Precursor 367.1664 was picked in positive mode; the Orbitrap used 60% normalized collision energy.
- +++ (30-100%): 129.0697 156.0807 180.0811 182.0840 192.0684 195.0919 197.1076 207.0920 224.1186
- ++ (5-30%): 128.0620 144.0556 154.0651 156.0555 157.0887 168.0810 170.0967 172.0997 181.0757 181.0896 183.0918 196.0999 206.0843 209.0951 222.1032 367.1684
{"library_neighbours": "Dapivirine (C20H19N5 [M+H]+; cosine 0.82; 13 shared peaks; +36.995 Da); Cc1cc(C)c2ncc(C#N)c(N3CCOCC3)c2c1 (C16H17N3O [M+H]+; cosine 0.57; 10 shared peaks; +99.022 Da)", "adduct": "[M+H]+", "neutral_mass": "366.1593", "formula": "C22H18N6", "precursor_ion": "C22H19N6+", "fragments": "224.1186 C14H14N3+; 207.0920 C14H11N2+; 182.0840 C12H10N2+", "class": "Benzenoids > Benzene and substituted derivatives > Benzonitriles", "groups": "aniline nitrogen; nitrile; benzene ring; pyrimidine", "name": "Rilpivirine", "smiles": "Cc1cc(C=CC#N)cc(C)c1Nc1ccnc(Nc2ccc(C#N)cc2)n1"}
